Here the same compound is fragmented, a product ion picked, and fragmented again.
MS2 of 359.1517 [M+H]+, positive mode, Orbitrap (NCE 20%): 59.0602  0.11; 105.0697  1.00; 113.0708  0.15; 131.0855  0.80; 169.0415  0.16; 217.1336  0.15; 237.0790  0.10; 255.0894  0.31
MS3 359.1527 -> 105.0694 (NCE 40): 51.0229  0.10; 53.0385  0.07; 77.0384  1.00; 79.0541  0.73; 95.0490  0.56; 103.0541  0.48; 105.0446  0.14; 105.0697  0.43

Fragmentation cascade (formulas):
C20H24ClN2O2+ -(C12H15ClN2O2)-> C8H9+
{"formula": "C20H23ClN2O2", "smiles": "Cc1cc(OC(C)C(=O)NN=CCC(C)c2ccccc2)ccc1Cl"}
